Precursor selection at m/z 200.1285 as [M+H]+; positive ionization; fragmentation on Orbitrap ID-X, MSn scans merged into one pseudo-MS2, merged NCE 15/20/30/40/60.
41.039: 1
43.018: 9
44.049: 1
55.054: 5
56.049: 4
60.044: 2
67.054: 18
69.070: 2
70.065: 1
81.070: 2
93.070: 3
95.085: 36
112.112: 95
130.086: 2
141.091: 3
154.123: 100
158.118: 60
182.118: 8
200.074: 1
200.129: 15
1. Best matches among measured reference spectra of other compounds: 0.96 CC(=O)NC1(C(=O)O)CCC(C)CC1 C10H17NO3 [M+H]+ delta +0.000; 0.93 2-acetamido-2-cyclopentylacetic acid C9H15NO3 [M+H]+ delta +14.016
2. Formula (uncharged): C10H17NO3
3. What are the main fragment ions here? 182.118 C10H16NO2+, 158.118 C8H16NO2+, 154.123 C9H16NO+, 112.112 C7H14N+, 95.085 C7H11+, 67.054 C5H7+, 55.054 C4H7+, 43.018 C2H3O+
4. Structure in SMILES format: O=C(C)NC1(C(=O)O)CCCCCC1
